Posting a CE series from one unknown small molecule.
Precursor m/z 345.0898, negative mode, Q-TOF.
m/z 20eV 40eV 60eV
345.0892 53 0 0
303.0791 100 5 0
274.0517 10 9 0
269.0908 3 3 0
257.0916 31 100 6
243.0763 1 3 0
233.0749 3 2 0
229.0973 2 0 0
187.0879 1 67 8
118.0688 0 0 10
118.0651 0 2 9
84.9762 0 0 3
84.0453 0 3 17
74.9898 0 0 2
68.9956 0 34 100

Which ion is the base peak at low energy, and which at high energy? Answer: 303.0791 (C13H14F3N2OS-) and 68.9956 (CF3-), respectively.
Selected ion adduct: [M-H]-. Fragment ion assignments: 303.0791 C13H14F3N2OS-, 274.0517 C12H11F3NOS-, 257.0916 C12H12F3N2O-, 187.0879 C11H11N2O-, 84.0453 C4H6NO-, 68.9956 CF3-. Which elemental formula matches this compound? C15H17F3N2O2S. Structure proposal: CC(=O)N1CSCC1C(=O)NC(C)(c1ccccc1)C(F)(F)F.
